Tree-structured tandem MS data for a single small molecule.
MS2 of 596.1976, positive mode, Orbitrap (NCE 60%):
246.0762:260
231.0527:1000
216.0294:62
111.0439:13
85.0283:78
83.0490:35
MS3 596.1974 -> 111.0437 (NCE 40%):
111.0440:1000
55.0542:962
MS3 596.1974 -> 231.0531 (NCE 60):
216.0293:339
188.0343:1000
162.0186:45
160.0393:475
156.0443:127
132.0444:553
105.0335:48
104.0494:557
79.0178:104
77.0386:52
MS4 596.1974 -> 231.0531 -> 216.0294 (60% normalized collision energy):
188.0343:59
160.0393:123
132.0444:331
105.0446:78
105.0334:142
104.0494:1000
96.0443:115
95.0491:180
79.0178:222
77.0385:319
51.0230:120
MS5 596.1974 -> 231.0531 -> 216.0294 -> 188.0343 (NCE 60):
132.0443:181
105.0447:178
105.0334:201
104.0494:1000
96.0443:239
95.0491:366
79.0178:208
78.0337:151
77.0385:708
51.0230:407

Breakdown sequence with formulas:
C27H34NO14+ -(C21H27NO12)-> C6H7O2+
C27H34NO14+ -(C15H25O10)-> C12H9NO4+ -(CH3)-> C11H6NO4+ -(CO)-> C10H6NO3+
Which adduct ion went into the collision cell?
[M+H]+
Predicted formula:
C27H33NO14
Name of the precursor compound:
Haplosidine
Structure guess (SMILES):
COc1c2ccoc2nc2c(OC)c(OC3OC(C)C(O)C(OC4OC(CO)C(O)C(O)C4O)C3OC(C)=O)ccc12
From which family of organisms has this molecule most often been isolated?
Rutaceae
